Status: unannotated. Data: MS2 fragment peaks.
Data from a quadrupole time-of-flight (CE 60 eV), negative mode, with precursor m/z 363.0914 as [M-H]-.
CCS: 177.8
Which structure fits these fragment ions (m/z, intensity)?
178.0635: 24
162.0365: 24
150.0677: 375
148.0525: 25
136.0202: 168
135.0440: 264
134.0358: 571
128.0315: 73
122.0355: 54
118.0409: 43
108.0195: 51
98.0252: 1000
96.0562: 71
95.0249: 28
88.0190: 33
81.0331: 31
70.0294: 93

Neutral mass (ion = [M-H]-): 363.0914 + 1.0073 = 364.0987 Da.
My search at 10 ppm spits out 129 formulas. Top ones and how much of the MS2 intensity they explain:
C16H14F2N4O4 +1.0 ppm, 100%
C11H12N10O5 -1.5 ppm, 100%
C19H16N4O2S -2.0 ppm, 100%
C16H14F2N4O4 and C11H12N10O5 explain the fragments about equally well. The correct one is C16H14F2N4O4 (+1.0 ppm, RDBE 11).
Major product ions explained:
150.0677 C7H8N3O-, loss of C9H5F2NO3
136.0202 C7H3FNO-, loss of C9H10FN3O3
134.0358 C6H4N3O-, loss of C10H9F2NO3
128.0315 C6H4F2N-, loss of C10H9N3O4
98.0252 C4H4NO2-, loss of C12H9F2N3O2
96.0562 C4H6N3-, loss of C12H7F2NO4
70.0294 C3H4NO-, loss of C13H9F2N3O3
Fragment-to-structure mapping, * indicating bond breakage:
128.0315 *N(*)c1ccc(F)cc1F
96.0562 *Cn1ccc(N*)n1
Result: 2-{3-[1-(2,4-difluorophenyl)-5-oxopyrrolidine-3-amido]-1H-pyrazol-1-yl}acetic acid | C16H14F2N4O4 | O=C(O)Cn1ccc(NC(=O)C2CC(=O)N(c3ccc(F)cc3F)C2)n1
